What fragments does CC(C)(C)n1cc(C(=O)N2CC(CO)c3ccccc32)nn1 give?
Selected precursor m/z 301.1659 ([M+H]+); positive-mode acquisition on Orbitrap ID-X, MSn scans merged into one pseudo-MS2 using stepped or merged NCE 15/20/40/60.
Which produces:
ProductMz,Intensity
130.0652,301
132.0808,207
144.0809,302
171.0918,250
189.1024,1000
199.0868,329
245.1037,676
301.1665,234
